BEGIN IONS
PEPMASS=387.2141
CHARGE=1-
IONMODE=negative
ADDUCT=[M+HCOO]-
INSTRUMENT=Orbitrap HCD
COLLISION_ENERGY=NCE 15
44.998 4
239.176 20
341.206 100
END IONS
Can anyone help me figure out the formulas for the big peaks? 239.176 C13H23N2O2-, 44.998 CHO2-. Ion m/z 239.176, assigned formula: C13H23N2O2-. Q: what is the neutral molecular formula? C17H30N2O5. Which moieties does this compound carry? ester, amide, epoxide. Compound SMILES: C(=O)(NC(CC(C)C)C(=O)NCCC(C)C)C1OC1C(=O)OCC. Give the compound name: Aloxistatin.
